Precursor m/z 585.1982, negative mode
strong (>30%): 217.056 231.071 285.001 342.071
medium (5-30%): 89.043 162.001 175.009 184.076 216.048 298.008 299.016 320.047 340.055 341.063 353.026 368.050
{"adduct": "[M-H]-", "neutral_mass": "586.2057", "candidate_formulas": "C33H35N2O4PS (-0.1 ppm), C34H35ClN2O3S (-0.4 ppm), C25H43ClO9S2 (+3.0 ppm); 350 CHNOPSFCl formulas within 5 ppm", "formula": "C34H35ClN2O3S", "groups": "carboxylic acid; thioether; benzene ring; pyridine; indole; aryl chloride", "smiles": "c1cc2ccccc2nc1COc1ccc2c(c1)c(SC(C)(C)C)c(CC(C)(C)C(=O)O)n2Cc1ccc(Cl)cc1", "name": "Quiflapon", "instrument": "Orbitrap ID-X", "collision_energy": "60% (normalized)"}
